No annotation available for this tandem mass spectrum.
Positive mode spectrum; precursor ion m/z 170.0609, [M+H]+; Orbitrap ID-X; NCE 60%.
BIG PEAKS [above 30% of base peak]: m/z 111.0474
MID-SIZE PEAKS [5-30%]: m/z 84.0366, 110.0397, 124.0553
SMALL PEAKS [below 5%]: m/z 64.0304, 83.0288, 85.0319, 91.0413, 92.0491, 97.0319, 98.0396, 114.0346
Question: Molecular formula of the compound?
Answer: C8H8FNO2
Question: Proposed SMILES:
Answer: O=C(O)CCc1cncc(F)c1
Question: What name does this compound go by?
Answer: 3-(5-fluoropyridin-3-yl)propanoic acid
